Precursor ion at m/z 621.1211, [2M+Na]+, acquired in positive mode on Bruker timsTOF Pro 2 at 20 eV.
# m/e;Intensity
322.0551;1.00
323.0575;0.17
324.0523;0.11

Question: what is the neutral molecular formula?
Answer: C13H17NO3S2
Question: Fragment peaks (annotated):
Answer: 322.0551 C13H17NNaO3S2+
